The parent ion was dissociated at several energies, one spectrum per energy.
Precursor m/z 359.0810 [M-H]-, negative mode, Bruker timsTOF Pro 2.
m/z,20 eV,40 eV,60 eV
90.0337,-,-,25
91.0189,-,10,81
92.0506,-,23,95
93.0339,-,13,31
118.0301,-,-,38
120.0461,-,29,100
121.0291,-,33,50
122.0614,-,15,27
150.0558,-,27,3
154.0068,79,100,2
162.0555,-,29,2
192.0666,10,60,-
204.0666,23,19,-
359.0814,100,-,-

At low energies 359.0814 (C18H16ClN2O4-) dominates the spectrum; 120.0461 (C7H6NO-) does so at high energies.
- Fragment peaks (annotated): 204.0666 C11H10NO3-, 192.0666 C10H10NO3-, 162.0555 C9H8NO2-, 154.0068 C7H5ClNO-, 150.0558 C8H8NO2-, 122.0614 C7H8NO-, 121.0291 C7H5O2-, 120.0461 C7H6NO-
- Proposed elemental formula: C18H17ClN2O4
- In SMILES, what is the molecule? Clc1ccc(C(=O)NCCC(=O)NCc2ccc3c(c2)OCO3)cc1
